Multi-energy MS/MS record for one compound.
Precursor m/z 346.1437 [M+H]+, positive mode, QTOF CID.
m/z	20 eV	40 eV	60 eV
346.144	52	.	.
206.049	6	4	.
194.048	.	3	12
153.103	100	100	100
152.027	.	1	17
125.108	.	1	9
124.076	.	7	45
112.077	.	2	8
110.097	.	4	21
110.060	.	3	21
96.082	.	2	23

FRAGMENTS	194.048 C9H9ClN3+, 153.103 C8H13N2O+, 124.076 C7H10NO+, 110.097 C7H12N+, 110.060 C6H8NO+, 96.082 C6H10N+
FORMULA	C17H20ClN5O
SMILES	Cn1c(CN2CCCC3C(=O)NCC32)nnc1-c1ccc(Cl)cc1
